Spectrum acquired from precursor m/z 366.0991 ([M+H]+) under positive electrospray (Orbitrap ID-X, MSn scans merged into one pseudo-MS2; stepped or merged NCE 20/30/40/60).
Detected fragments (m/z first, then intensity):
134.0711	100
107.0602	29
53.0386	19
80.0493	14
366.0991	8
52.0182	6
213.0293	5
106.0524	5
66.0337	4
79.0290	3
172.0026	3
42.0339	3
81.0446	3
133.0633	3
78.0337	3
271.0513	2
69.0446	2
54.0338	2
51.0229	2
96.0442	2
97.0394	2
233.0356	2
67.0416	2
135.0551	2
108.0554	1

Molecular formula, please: C16H14F3N5S
Translate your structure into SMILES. FC(F)(F)c1cccc2sc(N(C)C3CN(c4cnccn4)C3)nc12
